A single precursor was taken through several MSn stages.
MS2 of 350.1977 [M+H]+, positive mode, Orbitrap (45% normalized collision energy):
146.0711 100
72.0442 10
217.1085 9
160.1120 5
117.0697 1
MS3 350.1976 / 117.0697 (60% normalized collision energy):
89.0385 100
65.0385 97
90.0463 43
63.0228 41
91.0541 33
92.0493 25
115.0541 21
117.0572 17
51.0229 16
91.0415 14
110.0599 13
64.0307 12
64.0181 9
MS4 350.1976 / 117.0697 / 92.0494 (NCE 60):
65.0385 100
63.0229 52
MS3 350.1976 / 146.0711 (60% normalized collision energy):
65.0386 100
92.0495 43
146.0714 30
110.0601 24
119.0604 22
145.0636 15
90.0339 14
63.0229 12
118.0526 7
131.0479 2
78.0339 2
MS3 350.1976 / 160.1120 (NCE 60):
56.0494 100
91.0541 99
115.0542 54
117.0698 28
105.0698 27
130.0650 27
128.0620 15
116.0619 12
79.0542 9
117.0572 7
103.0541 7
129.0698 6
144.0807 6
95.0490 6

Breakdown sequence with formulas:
C20H24N5O+, minus C11H15N5O gives C9H9+
C20H24N5O+, minus C12H16N2O gives C8H8N3+
C20H24N5O+, minus C9H10N4O gives C11H14N+
1. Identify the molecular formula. C20H23N5O
2. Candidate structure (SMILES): C1Cc2ccccc2CN1CCNC(=O)Cn1ncc2cc(C)cnc21
